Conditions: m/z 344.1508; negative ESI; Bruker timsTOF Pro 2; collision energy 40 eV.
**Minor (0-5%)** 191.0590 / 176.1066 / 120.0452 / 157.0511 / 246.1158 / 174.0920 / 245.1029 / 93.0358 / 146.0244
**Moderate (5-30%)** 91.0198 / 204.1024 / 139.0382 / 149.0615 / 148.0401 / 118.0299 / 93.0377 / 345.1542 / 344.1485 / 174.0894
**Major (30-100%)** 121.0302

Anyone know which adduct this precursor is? [M-H]-
Molecule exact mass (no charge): 345.1576
What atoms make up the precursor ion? C19H22NO5-
Propose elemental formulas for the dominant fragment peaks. 204.1024 C12H14NO2-, 191.0590 C10H9NO3-, 149.0615 C9H9O2-, 148.0401 C8H6NO2-, 121.0302 C7H5O2-, 120.0452 C7H6NO-, 118.0299 C7H4NO-, 91.0198 C6H3O-
Propose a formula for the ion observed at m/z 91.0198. C6H3O-
What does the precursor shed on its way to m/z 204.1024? C7H8O3
Identify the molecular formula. C19H23NO5
Ring/double-bond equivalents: 9
Functional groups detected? carboxylic acid; amide; benzene ring
Please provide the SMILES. O=C(O)C1CCC(C(=O)N(Cc2ccc3c(c2)OCO3)CC2CC2)C1
